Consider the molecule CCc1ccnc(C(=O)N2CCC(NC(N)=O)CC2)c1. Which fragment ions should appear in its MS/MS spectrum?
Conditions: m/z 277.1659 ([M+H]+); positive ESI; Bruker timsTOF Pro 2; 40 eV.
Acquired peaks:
mz,intensity,formula
77.0390,5,C6H5+
79.0547,7,
106.0655,100,C7H8N+
124.0763,4,
134.0606,8,C8H8NO+
217.1344,2,C13H17N2O+
260.1400,3,C14H18N3O2+
Collision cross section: 163.5
